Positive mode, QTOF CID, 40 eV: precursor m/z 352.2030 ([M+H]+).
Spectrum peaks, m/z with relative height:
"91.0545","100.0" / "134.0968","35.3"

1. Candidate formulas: C21H25N3O2 (+3.0 ppm), C11H23F2N9O2 (+4.1 ppm), C17H31ClFNO3 (-5.5 ppm), C11H29N9S2 (-8.6 ppm); 32 CHNOPSFCl formulas within 10 ppm
2. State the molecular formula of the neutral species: C21H25N3O2
3. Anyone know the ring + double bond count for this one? 11
4. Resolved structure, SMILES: CN(CCC(=O)Nc1ccc(N2CCCC2=O)cc1)Cc1ccccc1
